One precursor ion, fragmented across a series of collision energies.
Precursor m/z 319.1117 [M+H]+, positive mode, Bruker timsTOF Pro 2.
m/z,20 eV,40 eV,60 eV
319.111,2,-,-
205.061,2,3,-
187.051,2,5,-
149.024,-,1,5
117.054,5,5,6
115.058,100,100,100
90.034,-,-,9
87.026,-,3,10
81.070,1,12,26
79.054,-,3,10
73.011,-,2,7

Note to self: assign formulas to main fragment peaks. 115.058 C6H11S+, 81.070 C6H9+, 79.054 C6H7+. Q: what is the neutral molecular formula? C16H18N2O3S. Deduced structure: Cc1nnc(-c2cccc(C(=O)OCC3CCSCC3)c2)o1.
